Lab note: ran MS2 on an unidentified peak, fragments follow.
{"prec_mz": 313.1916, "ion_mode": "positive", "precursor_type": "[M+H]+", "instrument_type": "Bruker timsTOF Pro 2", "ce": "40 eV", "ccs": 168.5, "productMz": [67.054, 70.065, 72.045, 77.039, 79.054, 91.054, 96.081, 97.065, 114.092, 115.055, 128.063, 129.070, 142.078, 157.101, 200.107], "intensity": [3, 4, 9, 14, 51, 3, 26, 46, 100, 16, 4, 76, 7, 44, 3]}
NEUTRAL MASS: 312.1838
FRAGMENTS: 157.101 C12H13+; 129.070 C10H9+; 114.092 C6H12NO+; 97.065 C6H9O+; 79.054 C6H7+
DIAGNOSTIC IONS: 77.039 = phenyl
FORMULA: C19H24N2O2
GROUPS: urea; benzene ring
SMILES: O=C(NCC1CC12CCc1ccccc12)NC1CC2CCC1O2
NAME: 3-({2',3'-dihydrospiro[cyclopropane-1,1'-inden]-3-yl}methyl)-1-{7-oxabicyclo[2.2.1]heptan-2-yl}urea
